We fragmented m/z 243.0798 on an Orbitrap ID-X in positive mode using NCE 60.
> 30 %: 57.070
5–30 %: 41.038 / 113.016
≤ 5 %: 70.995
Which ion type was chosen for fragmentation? [M+H]+
Q: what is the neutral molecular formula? C10H14N2O3S
Key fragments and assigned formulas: 113.016 C4H5N2S+; 57.070 C4H9+; 41.038 C3H5+
Anyone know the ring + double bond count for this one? 5
What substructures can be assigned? carboxylic acid; amide; thiazole
Write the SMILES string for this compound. CC(C)(C)C(=O)Nc1nc(CC(=O)O)cs1
